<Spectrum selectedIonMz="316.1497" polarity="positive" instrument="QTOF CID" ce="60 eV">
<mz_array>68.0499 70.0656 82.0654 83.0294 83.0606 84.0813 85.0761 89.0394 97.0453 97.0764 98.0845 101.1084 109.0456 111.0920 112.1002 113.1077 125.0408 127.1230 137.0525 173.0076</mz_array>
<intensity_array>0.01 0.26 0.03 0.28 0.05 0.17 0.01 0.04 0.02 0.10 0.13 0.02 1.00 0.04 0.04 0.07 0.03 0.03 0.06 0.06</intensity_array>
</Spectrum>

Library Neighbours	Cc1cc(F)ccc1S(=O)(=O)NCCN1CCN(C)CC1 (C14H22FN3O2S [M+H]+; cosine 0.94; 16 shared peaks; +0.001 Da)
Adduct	[M+H]+
Formula	C14H22FN3O2S
Fragments	109.0456 C7H6F+, 84.0813 C5H10N+, 70.0656 C4H8N+
Smiles	Fc1cccc(C)c1S(=O)(=O)NCCN1CCN(C)CC1
